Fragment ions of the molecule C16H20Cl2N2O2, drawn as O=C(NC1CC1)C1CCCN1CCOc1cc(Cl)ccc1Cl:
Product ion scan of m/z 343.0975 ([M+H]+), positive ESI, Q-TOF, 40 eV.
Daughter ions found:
258.0451:100[C12H14Cl2NO+] 97.0894:72[C6H11N+] 96.0815:32[C6H10N+] 82.0654:12[C5H8N+] 188.9875:7[C8H7Cl2O+] 69.0576:6[C4H7N+] 154.0185:4 70.0657:3[C4H8N+] 68.0500:2[C4H6N+]
Collision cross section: 176.5
